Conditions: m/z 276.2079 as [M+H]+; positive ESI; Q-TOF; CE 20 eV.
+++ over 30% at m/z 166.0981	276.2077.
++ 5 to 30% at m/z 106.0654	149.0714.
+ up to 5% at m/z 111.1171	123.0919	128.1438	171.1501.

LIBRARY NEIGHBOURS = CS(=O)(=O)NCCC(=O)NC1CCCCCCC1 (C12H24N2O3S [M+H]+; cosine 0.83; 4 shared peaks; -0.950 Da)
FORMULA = C16H25N3O
FRAGMENTS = 166.0981 C8H12N3O+; 149.0714 C8H9N2O+; 106.0654 C7H8N+
SMILES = O=C(NCCc1cccnc1)NC1CCCCCCC1
